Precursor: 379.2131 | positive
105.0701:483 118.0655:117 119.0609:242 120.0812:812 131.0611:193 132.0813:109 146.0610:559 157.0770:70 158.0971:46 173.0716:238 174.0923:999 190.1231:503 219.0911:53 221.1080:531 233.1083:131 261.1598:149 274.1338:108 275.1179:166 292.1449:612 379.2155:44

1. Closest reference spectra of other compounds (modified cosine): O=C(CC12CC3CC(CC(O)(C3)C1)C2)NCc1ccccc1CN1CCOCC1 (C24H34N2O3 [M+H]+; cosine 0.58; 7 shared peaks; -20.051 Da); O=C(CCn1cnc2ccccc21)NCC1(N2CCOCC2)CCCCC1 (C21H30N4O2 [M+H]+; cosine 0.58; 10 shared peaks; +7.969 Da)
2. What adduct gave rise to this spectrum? [M+H]+
3. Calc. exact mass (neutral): 378.2056
4. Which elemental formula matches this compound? C22H26N4O2
5. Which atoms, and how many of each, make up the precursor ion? C22H27N4O2+
6. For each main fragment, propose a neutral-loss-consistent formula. 292.1449 C18H18N3O+, 190.1231 C12H16NO+, 174.0923 C11H12NO+, 173.0716 C10H9N2O+, 146.0610 C9H8NO+, 120.0812 C8H10N+, 119.0609 C7H7N2+, 105.0701 C8H9+
7. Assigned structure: O=C(CCn1cnc2ccccc21)NCc1ccccc1CN1CCOCC1
8. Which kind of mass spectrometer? Bruker timsTOF Pro 2
9. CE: 40 eV
10. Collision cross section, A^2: 180.7
